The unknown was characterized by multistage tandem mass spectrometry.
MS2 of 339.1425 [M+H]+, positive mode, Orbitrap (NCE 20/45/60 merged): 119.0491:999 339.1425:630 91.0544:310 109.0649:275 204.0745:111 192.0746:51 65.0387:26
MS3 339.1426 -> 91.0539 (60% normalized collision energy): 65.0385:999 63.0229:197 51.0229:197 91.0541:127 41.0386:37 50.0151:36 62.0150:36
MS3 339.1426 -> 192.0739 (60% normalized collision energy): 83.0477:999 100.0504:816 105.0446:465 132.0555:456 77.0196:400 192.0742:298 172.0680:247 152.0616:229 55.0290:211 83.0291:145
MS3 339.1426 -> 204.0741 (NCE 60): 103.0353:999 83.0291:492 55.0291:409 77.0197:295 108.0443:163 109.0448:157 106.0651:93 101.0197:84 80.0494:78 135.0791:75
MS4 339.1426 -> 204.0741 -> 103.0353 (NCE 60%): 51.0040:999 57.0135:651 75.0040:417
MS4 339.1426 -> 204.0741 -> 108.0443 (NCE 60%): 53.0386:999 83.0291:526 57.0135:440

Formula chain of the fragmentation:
C16H18F3N4O+ -(C9H11F3N4O)-> C7H7+
C16H18F3N4O+ -(C9H9NO)-> C7H9F3N3+
C16H18F3N4O+ -(C8H9NO)-> C8H9F3N3+ -(C3H4FN3)-> C5H5F2+
FORMULA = C16H17F3N4O
SMILES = Cc1cccc(C(=O)NCc2nnc3n2CCC(C(F)(F)F)C3)c1
NAME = 3-methyl-N-{[7-(trifluoromethyl)-5H,6H,7H,8H-[1,2,4]triazolo[4,3-a]pyridin-3-yl]methyl}benzamide
